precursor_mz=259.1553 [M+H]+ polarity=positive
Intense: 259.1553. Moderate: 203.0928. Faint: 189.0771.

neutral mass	258.1481
formula	C14H18N4O
fragments	203.0928 C10H11N4O+
smiles	Cc1nn(C)c2ncc(NC(=O)C3CC3(C)C)cc12
instrument	Orbitrap ID-X
collision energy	20% (normalized)
